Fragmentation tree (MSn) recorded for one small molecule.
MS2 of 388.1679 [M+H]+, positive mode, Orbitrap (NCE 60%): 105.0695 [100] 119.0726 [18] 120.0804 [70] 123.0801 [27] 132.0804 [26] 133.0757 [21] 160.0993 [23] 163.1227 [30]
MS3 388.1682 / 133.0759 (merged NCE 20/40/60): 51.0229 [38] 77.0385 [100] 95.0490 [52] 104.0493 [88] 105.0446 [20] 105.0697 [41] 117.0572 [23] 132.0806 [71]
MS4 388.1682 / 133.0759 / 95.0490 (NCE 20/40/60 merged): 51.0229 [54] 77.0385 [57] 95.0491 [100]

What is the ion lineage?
C20H26N3O3S+, minus C12H17NO3S gives C8H9N2+
Molecular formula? C20H25N3O3S
Give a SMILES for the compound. Cc1ccc(C)c(S(=O)(=O)NCC(=O)N2CCN(c3ccccc3)CC2)c1
